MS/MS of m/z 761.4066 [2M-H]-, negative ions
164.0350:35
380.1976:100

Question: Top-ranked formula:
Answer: C22H27N3O3
Question: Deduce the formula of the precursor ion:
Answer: C44H53N6O6-
Question: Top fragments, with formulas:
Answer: 380.1976 C22H26N3O3-; 164.0350 C8H6NO3-
Question: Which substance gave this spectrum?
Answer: 1-(2-{7-benzyl-2,7-diazaspiro[4.4]nonan-2-yl}-2-oxoethyl)-4-hydroxy-6-methyl-1,2-dihydropyridin-2-one
Question: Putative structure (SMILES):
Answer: Cc1cc(O)cc(=O)n1CC(=O)N1CCC2(CCN(Cc3ccccc3)C2)C1
Question: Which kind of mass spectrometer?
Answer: Bruker timsTOF Pro 2
Question: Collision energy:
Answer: 60 eV
Question: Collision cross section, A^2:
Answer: 270.6
